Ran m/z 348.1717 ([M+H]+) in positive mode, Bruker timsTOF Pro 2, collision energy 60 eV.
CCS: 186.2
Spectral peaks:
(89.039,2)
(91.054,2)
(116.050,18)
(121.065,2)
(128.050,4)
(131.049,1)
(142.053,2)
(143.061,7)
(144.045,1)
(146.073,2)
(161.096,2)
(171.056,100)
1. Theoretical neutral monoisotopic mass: 347.1634
2. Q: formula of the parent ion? C21H22N3O2+
3. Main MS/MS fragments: 171.056 C10H7N2O+; 143.061 C9H7N2+; 128.050 C9H6N+; 116.050 C8H6N+
4. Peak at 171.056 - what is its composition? C10H7N2O+
5. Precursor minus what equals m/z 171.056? C11H15NO
6. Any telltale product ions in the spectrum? 91.054 = benzyl/tropylium
7. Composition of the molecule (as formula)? C21H21N3O2
8. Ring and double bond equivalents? 13
9. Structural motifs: methoxy; urea; benzene ring; pyridine; pyrrolidine
10. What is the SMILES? c1(OC)ccc(C2CCCN2C(=O)Nc2cccc3cnccc23)cc1
11. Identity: N-(isoquinolin-5-yl)-2-(4-methoxyphenyl)pyrrolidine-1-carboxamide
